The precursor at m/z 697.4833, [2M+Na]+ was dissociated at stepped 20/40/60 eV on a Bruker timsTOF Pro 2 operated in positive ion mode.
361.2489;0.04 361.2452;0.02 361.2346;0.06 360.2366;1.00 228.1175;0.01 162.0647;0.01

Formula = C17H31N5O2
Smiles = CCN(CC(=O)NC(C)(C)C)C(=O)NCc1c(C)nn(CC)c1C
